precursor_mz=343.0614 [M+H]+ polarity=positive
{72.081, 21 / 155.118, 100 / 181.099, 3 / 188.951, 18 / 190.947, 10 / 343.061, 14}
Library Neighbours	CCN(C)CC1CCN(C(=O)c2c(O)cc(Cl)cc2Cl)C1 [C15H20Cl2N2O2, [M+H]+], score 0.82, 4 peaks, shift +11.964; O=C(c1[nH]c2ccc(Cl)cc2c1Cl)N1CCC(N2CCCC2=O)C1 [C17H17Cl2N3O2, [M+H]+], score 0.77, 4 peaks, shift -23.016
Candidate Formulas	C15H16Cl2N2O3 (+1.0 ppm), C16H13F3O3S (+1.1 ppm), C16H16F2O2S2 (-5.4 ppm); 127 CHNOPSFCl formulas within 10 ppm
Formula	C15H16Cl2N2O3
Precursor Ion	C15H17Cl2N2O3+
Groups	amide, lactam, phenol, benzene ring, aryl chloride
Smiles	O=C(NCC1CC(=O)N(C2CC2)C1)c1c(O)cc(Cl)cc1Cl
Instrument	Bruker timsTOF Pro 2
Collision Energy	20 eV
Ccs	174.2
